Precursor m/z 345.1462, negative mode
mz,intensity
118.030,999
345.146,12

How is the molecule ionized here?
[M-H]-
Elemental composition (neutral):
C18H22N2O5
SMILES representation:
N(CCC(=O)O)(CC1CCCO1)C(=O)C(C)Oc1ccccc1C#N
Which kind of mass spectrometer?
Bruker timsTOF Pro 2
Energy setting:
20 eV
Collision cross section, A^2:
182.1
